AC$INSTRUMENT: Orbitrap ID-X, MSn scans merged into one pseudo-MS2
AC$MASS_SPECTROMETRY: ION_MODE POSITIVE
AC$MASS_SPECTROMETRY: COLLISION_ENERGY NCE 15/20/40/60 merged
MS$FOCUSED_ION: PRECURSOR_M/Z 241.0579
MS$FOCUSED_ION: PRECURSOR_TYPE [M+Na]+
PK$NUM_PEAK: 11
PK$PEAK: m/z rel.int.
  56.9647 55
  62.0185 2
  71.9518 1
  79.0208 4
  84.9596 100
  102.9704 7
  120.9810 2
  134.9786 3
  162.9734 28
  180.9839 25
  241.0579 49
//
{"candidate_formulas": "C8H14ClF3O (+0.7 ppm), C9H12F2N2S (-1.1 ppm), C7H14F3O2P (+1.5 ppm), C11H10N2O3 (-2.1 ppm), C6H10F4N2O2 (+3.8 ppm); 6 CHNOPSFCl formulas within 5 ppm", "formula": "C11H10N2O3", "smiles": "Cc1nn(CC(=O)O)c(=O)c2ccccc12"}
